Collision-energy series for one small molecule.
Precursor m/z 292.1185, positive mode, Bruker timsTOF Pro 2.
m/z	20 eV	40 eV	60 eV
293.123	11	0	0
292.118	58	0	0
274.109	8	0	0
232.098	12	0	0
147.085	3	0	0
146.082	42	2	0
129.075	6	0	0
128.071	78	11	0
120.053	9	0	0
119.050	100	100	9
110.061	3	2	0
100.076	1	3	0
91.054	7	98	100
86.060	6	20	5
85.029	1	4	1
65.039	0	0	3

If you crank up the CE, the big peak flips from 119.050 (C8H7O+) to 91.054 (C7H7+).
{"adduct": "[M+H]+", "fragments": "232.098 C13H14NO3+, 146.082 C6H12NO3+, 128.071 C6H10NO2+, 119.050 C8H7O+, 91.054 C7H7+, 86.060 C4H8NO+", "formula": "C15H17NO5", "smiles": "O=C(O)CC1CN(C(=O)C2COc3ccccc32)CCO1"}
